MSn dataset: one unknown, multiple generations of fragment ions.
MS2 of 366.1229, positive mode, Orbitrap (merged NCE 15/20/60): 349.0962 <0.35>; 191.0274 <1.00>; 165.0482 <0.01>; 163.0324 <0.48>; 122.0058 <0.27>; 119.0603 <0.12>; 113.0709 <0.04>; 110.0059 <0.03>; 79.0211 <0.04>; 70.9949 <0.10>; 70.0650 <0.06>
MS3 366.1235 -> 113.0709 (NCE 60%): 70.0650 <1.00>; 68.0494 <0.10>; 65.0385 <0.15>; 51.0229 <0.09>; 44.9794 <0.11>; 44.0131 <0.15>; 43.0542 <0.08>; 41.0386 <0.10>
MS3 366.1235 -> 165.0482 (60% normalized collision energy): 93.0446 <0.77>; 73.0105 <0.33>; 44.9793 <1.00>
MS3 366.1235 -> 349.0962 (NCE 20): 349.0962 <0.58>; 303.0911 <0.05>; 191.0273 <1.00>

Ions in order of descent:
C15H20N5O4S+ -(C10H11N3O3S)-> C5H9N2O+
C15H20N5O4S+ -(C7H11N3O4)-> C8H9N2S+
C15H20N5O4S+ -(H3N)-> C15H17N4O4S+
{"adduct": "[M+H]+", "formula": "C15H19N5O4S", "smiles": "Cc1nc(-n2cccc2)sc1C(=O)NC(CCCNC(N)=O)C(=O)O", "name": "EiM08-09953"}
